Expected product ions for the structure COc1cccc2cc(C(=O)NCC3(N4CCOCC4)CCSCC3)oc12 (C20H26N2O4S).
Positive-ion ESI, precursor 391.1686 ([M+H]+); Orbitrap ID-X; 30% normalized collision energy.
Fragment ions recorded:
No.	ProductMz	Abund	assignment
1	57.0695	6	C4H9+
2	71.0850	7
3	88.0752	48	C4H10NO+
4	113.0414	69	C6H9S+
5	149.0228	46
6	167.0336	4
7	175.0386	16	C10H7O3+
8	192.0648	5	C10H10NO3+
9	304.1002	100	C16H18NO3S+
10	391.1683	13	C20H27N2O4S+
